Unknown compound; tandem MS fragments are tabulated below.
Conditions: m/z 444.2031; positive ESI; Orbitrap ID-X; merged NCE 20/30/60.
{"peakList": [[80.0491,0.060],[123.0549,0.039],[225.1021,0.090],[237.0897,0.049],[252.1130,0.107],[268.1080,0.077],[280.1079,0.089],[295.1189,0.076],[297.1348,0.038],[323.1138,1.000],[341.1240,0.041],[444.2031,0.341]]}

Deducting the [M+H]+ adduct from the precursor gives 444.2031 - 1.0073 = 443.1958 Da.
Entry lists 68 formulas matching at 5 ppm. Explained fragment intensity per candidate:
C16H27FN9O3P -0.1 ppm, 98%
C25H25N5O3 +0.2 ppm, 98%
C17H27ClFN9O2 -0.5 ppm, 100%
C18H31ClN7O2P -1.6 ppm, 98%
C22H26FN5O4 -2.4 ppm, 100%
Candidate C25H25N5O3 preferred (+0.2 ppm, RDBE 16); candidates such as C22H26FN5O4 achieve the same coverage only with more heteroatom kinds.
Fragment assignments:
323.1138 C17H15N4O3+, loss of C8H11N
295.1189 C16H15N4O2+, loss of C9H11NO
280.1079 C16H14N3O2+, loss of C9H12N2O
268.1080 C15H14N3O2+, loss of C10H12N2O
252.1130 C15H14N3O+, loss of C10H12N2O2
ID: COc1ccc(-c2cc3nc4c(c(=O)n3[nH]2)CCN(C(=O)Nc2ccc(C)cc2C)C4)cc1  FORMULA: C25H25N5O3
